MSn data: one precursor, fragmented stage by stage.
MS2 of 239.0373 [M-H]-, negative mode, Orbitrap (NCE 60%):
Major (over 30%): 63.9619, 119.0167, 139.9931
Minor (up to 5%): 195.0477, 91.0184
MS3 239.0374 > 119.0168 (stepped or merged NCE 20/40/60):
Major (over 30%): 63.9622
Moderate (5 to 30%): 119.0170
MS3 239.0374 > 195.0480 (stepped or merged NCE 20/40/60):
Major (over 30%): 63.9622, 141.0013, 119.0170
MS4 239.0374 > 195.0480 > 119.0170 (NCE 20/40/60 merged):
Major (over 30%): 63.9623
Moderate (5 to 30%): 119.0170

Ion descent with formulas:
C11H11O4S- -(C7H4O2)-> C4H7O2S-
C11H11O4S- -(CO2)-> C10H11O2S- -(C6H4)-> C4H7O2S-
Molecular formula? C11H12O4S
SMILES: O=C(O)c1ccc(S(=O)(=O)C2CCC2)cc1
